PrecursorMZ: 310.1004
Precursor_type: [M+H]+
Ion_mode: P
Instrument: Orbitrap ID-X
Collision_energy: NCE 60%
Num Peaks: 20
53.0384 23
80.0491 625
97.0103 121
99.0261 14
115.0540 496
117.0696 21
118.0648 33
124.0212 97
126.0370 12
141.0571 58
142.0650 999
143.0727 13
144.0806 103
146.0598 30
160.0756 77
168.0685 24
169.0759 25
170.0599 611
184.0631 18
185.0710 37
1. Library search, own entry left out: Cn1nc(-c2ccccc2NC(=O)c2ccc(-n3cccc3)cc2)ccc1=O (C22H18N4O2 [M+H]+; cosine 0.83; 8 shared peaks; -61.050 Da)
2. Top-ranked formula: C17H15N3OS
3. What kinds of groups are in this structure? amide; benzene ring; thiophene
4. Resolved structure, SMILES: Cc1ccsc1C=NNC(=O)c1ccc(-n2cccc2)cc1
